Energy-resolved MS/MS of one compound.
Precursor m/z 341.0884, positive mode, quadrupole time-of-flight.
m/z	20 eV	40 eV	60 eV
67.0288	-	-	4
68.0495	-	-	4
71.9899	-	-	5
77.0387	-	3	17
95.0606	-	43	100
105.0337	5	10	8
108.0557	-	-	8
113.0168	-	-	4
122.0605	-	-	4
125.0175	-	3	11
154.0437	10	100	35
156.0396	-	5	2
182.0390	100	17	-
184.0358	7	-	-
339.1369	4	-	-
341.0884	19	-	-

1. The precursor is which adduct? [M+H]+
2. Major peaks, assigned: 154.0437 C6H8N3S+; 105.0337 C7H5O+; 95.0606 C5H7N2+; 77.0387 C6H5+
3. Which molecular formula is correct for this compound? C14H14F2N4O2S
4. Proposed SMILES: c1(OC(F)F)ccc(NC(=O)CSc2nc(C)cc(N)n2)cc1
